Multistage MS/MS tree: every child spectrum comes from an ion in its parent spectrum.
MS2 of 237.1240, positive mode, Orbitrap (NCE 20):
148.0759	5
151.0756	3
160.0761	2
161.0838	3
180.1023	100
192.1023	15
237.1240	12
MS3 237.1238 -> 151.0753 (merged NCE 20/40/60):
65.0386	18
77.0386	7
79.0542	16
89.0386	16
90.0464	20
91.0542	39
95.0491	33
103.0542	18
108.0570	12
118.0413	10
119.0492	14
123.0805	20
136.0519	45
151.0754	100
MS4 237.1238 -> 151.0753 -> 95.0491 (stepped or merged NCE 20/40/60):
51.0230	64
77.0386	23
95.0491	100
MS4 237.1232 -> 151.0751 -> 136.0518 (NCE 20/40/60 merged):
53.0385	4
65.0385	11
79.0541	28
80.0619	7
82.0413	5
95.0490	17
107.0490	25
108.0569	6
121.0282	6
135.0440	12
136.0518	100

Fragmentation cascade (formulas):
C12H17N2O3+ -(C3H6N2O)-> C9H11O2+ -(C3H4O)-> C6H7O+
C12H17N2O3+ -(C3H6N2O)-> C9H11O2+ -(CH3)-> C8H8O2+
How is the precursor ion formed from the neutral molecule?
[M+H-H2O]+
Which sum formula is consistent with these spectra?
C12H18N2O4
Class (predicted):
Benzene and substituted derivatives / Methoxybenzenes
SMILES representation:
COc1ccc(OC)c(C(O)CNC(=O)CN)c1
Name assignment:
midodrine
